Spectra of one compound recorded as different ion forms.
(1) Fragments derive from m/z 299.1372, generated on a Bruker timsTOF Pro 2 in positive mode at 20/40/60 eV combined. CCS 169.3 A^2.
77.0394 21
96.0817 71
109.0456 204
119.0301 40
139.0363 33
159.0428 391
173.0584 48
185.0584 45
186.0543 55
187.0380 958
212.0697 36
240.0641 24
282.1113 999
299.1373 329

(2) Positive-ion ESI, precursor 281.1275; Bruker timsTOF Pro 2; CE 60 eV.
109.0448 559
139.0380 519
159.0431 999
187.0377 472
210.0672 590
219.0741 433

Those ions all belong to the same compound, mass 298.1299 from 299.1372 as [M+H]+; 298.1308 from 281.1275 as [M+H-H2O]+.
1. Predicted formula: C15H17F3N2O
2. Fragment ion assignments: from the [M+H]+ precursor, 282.1113 C15H15F3NO+, 187.0380 C9H6F3O+, 186.0543 C9H7F3N+, 159.0428 C8H6F3+, 96.0817 C6H10N+
3. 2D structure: Cc1ccc(C(=O)N2CC3CC2(CN)C3)cc1C(F)(F)F
